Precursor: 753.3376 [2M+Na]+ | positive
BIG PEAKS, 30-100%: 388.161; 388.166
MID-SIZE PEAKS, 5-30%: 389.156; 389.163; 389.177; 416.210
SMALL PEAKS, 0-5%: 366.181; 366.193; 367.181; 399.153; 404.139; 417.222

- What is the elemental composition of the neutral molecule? C21H23N3O3
- MS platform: Bruker timsTOF Pro 2
- Collision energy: 40 eV
- Collision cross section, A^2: 276.5
